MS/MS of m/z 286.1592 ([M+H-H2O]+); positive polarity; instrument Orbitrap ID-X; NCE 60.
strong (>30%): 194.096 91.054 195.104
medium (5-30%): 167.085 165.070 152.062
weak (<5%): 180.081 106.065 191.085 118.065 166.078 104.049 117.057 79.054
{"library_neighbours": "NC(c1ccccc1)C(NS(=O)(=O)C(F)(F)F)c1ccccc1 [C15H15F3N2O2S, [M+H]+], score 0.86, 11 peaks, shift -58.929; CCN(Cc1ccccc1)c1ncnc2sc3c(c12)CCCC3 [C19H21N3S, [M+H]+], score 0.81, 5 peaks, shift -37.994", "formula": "C21H21NO", "fragments": "195.104 C14H13N+, 194.096 C14H12N+, 167.085 C13H11+, 165.070 C13H9+, 91.054 C7H7+", "rdbe": "12", "smiles": "NC(Cc1ccccc1)C(O)(c1ccccc1)c1ccccc1"}
